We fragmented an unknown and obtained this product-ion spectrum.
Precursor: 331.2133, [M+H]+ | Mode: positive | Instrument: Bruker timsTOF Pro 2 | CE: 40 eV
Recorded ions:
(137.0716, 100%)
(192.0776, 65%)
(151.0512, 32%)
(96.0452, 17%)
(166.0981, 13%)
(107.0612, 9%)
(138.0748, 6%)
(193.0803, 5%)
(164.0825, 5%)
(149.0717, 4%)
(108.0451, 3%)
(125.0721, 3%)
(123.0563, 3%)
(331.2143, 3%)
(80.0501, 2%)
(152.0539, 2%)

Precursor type [M+H]+; M(neutral) = 331.2133 - 1.0073 = 330.2060 Da.
Candidate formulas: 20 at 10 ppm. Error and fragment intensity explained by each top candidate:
C11H26N10S -0.7 ppm, 89%
C18H26N4O2 +1.4 ppm, 95%
C11H23FN10O +6.0 ppm, 95%
Fragment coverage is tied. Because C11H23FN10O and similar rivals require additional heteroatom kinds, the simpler C18H26N4O2 is chosen (+1.4 ppm; RDBE 8).
Main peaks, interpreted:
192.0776 C9H10N3O2+, loss of C9H17N
166.0981 C8H12N3O+, loss of C10H15NO
164.0825 C8H10N3O+, loss of C10H17NO
149.0717 C8H9N2O+, loss of C10H18N2O
137.0716 C7H9N2O+, loss of C11H18N2O
125.0721 C6H9N2O+, loss of C12H18N2O
108.0451 C6H6NO+, loss of C12H21N3O
107.0612 C6H7N2+, loss of C12H20N2O2
96.0452 C5H6NO+, loss of C13H21N3O
Final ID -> C1CCCCC1C1CC1NC(=O)N1CCc2ncnc(OC)c2C1 | C18H26N4O2
